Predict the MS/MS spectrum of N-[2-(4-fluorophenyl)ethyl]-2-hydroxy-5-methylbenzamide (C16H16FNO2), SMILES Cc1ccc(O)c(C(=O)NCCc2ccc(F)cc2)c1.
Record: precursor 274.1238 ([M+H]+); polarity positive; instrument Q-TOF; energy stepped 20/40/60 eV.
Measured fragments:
strong (>30%): 77.0389 [C6H5+] 103.0550 123.0614 [C8H8F+] 135.0449 [C8H7O2+] 274.1244 [C16H17FNO2+]
medium (5-30%): 79.0548 [C6H7+] 107.0500
weak (<5%): 97.0456 [C6H6F+] 101.0391 [C8H5+] 102.0469 [C8H6+] 121.1020 140.0874 [C8H11FN+]
Ion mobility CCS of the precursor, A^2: 160.7
